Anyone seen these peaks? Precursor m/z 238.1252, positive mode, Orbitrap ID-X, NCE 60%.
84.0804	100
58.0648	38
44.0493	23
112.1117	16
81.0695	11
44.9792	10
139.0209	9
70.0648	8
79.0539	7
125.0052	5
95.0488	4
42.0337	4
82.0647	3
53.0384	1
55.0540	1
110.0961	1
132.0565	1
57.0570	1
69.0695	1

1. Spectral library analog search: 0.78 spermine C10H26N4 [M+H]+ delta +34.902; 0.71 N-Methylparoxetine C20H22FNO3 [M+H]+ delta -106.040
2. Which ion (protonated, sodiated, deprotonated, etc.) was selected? [M+H]+
3. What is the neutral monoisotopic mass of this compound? 237.1187
4. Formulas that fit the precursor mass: C10H17F2NO3 (+1.2 ppm), C6H16FN7S (+3.1 ppm), C13H19NOS (-3.4 ppm)
5. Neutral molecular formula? C13H19NOS
6. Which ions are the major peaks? 112.1117 C7H14N+; 84.0804 C5H10N+; 81.0695 C6H9+; 58.0648 C3H8N+; 44.0493 C2H6N+
7. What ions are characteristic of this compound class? 70.0648 = pyrrolinium (proline/pyrrolidine immonium)
8. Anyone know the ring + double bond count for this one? 5
9. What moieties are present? phenol; tertiary amine; thioether; benzene ring; pyrrolidine
10. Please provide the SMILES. CN1CCCC1CCSc1ccc(O)cc1
